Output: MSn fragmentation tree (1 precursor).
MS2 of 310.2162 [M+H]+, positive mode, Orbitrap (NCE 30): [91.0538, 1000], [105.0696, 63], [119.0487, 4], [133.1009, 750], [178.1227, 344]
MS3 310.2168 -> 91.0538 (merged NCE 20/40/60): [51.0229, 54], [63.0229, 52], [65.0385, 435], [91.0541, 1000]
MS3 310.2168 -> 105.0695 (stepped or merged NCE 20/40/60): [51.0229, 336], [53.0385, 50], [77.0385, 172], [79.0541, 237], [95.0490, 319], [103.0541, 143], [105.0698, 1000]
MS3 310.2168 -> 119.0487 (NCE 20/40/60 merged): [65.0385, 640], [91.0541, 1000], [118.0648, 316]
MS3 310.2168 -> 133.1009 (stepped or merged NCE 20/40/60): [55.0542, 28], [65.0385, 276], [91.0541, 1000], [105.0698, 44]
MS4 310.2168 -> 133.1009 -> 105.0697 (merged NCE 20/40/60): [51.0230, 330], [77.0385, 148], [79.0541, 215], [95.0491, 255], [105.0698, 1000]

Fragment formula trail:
C21H28NO+ -(C14H21NO)-> C7H7+
C21H28NO+ -(C13H21N)-> C8H7O+
C21H28NO+ -(C11H15NO)-> C10H13+ -(C2H4)-> C8H9+
Formula: C21H27NO
Smiles: CC(C)C(NC(=O)C(c1ccccc1)C(C)C)c1ccccc1
